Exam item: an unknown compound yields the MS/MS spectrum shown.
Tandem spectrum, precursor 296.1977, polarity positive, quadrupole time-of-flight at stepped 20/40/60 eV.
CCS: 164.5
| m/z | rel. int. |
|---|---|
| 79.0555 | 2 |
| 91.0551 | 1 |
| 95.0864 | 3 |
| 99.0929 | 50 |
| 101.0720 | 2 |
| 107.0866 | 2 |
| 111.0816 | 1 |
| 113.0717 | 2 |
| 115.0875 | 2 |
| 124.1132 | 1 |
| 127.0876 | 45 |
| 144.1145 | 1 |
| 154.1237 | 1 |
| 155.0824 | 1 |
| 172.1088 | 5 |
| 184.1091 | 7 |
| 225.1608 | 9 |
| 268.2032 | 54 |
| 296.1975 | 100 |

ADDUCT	[M+H]+
NEUTRAL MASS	295.1896
PRECURSOR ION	C15H26N3O3+
FRAGMENTS	268.2032 C14H26N3O2+, 225.1608 C12H21N2O2+, 184.1091 C8H14N3O2+, 127.0876 C6H11N2O+, 99.0929 C5H11N2+
NEUTRAL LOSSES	CO (carbon monoxide) to 268.2032
FORMULA	C15H25N3O3
RDBE	5
GROUPS	amide; lactam; tertiary amine; piperazine
SMILES	CN1CCN(CC(=O)NCC23CCCC2OCC3)CC1=O
